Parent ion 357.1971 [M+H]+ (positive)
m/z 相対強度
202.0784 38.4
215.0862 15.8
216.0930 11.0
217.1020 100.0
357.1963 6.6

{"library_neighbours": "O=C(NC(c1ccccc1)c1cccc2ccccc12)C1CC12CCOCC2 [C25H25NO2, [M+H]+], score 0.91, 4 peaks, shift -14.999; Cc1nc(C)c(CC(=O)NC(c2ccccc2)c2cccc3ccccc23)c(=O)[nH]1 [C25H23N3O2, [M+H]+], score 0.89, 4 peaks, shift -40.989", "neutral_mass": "356.1889", "candidate_formulas": "C13H29FN4O4S (+1.3 ppm), C14H25FN8S (-2.4 ppm), C24H24N2O (+2.7 ppm), C14H30F2N4S2 (+5.1 ppm), C16H31ClF2N2S (+9.5 ppm); 47 CHNOPSFCl formulas within 10 ppm", "formula": "C24H24N2O", "smiles": "c12ccccc1cccc2C(NC(=O)C1CC12CCNC2)c1ccccc1", "instrument": "Bruker timsTOF Pro 2", "collision_energy": "20/40/60 eV combined", "ccs": "192.6"}
